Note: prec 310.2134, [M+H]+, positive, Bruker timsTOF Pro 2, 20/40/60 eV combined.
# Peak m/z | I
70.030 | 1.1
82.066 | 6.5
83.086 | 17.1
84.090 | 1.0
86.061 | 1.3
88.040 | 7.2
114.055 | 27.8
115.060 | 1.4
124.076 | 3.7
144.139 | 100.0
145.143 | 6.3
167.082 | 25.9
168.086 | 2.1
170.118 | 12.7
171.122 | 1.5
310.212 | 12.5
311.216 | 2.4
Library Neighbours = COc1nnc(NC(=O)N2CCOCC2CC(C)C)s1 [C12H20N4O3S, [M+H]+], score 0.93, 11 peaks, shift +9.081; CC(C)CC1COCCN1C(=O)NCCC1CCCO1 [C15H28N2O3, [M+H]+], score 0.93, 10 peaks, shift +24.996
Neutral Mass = 309.2052
Candidate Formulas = C9H27N9OS (+0.6 ppm), C14H32NO4P (-2.5 ppm), C16H27N3O3 (+2.9 ppm); 14 CHNOPSFCl formulas within 10 ppm
Formula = C16H27N3O3
Fragments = 170.118 C9H16NO2+; 167.082 C8H11N2O2+; 144.139 C8H18NO+; 124.076 C7H10NO+; 114.055 C5H8NO2+; 88.040 C3H6NO2+; 83.086 C6H11+; 82.066 C5H8N+
Rdbe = 5
Name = N-[2-(3,5-dimethyl-1,2-oxazol-4-yl)ethyl]-3-(2-methylpropyl)morpholine-4-carboxamide
Smiles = Cc1noc(C)c1CCNC(=O)N1CCOCC1CC(C)C
